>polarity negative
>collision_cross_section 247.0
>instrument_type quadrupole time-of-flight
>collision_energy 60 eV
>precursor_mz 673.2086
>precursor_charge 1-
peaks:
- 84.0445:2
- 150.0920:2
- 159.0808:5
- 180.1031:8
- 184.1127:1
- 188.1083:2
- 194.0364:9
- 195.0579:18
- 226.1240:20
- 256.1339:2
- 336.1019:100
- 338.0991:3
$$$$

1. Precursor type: [2M-H]-
2. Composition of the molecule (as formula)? C17H20ClNO4
3. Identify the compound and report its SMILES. O=C(O)C1(C(=O)NCC2(c3ccccc3Cl)CCOCC2)CC1
